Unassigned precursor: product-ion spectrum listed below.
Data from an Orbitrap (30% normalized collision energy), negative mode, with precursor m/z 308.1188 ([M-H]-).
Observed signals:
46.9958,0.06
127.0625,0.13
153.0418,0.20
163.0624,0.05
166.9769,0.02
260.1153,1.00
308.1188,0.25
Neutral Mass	309.1259
Precursor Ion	C13H18N5O2S-
Fragments	260.1153 C12H14N5O2-; 163.0624 C7H7N4O-; 153.0418 C5H5N4O2-; 127.0625 C4H7N4O-; 46.9958 CH3S-
Neutral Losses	CH4S (methanethiol) to 260.1153
Formula	C13H19N5O2S
Rdbe	7
Groups	amide, methoxy, thioether
Smiles	COCc1nc(NC(=O)C(CCSC)n2cccc2)n[nH]1
